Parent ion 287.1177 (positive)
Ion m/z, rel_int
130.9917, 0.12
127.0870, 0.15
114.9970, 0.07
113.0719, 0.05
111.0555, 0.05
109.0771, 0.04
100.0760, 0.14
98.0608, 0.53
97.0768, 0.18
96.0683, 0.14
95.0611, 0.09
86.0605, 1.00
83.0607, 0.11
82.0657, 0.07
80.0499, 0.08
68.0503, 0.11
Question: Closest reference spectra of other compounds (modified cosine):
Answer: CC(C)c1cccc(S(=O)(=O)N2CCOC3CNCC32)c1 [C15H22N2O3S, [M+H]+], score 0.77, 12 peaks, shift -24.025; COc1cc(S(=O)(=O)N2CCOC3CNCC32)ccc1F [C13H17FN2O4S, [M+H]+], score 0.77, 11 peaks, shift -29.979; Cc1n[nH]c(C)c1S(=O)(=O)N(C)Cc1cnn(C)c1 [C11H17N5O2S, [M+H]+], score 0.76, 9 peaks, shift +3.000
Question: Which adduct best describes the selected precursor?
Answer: [M+H]+
Question: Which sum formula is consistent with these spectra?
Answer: C11H18N4O3S
Question: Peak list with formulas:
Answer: 127.0870 C6H11N2O+, 98.0608 C5H8NO+, 97.0768 C5H9N2+, 96.0683 C5H8N2+, 86.0605 C4H8NO+
Question: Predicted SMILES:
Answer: CCn1nccc1S(=O)(=O)N1CCOC2CNCC21
Question: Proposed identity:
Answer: 5-[(4aR,7aS)-octahydropyrrolo[3,4-b][1,4]oxazine-4-sulfonyl]-1-ethyl-1H-pyrazole
Question: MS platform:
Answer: Bruker timsTOF Pro 2
Question: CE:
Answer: 60 eV
Question: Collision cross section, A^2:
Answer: 166.7
